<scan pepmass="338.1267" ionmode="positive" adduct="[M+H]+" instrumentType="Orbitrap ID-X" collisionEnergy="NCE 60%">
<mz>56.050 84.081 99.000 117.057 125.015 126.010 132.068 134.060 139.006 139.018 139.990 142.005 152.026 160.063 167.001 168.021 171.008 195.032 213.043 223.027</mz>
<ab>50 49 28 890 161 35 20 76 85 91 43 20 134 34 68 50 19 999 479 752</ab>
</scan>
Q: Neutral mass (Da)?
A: 337.1193
Q: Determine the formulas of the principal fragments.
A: 223.027 C10H8ClN2O2+; 213.043 C9H10ClN2O2+; 195.032 C9H8ClN2O+; 125.015 C7H6Cl+; 117.057 C8H7N+
Q: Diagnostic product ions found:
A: 125.015 = chlorobenzyl, 84.081 = tetrahydropyridinium (piperidine type)
Q: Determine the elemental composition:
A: C16H20ClN3O3
Q: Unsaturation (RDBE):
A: 8
Q: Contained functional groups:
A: amide; alcohol; urea; benzene ring; piperidine; aryl chloride
Q: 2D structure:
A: CC1CCN(C(=O)c2cc(N3CCNC3=O)ccc2Cl)CC1O
